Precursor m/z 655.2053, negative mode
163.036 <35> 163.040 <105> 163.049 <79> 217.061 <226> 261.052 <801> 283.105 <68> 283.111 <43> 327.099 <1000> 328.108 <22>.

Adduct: [2M-H]-
Formula: C17H16N2O5
Fragments: 327.099 C17H15N2O5-; 261.052 C12H9N2O5-; 217.061 C11H9N2O3-; 163.049 C8H7N2O2-; 163.040 C9H7O3-
Smiles: Cn1c(=O)oc2cc(NC(=O)C3C4C=CC(C4)C3C(=O)O)ccc21
Instrument: Bruker timsTOF Pro 2
Collision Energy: 40 eV
Ccs: 239.6
